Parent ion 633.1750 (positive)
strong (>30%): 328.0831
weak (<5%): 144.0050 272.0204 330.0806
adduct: [2M+Na]+
formula: C15H16ClN3O2
instrument: Bruker timsTOF Pro 2
collision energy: 40 eV
ccs: 254.3
